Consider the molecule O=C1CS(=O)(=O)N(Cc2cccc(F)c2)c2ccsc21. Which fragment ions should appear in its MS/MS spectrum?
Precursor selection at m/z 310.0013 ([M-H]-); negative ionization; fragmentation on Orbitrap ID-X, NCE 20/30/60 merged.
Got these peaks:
136.993  100%, 150.001  3%,
200.954  7%, 246.038  15%,
309.999  31%
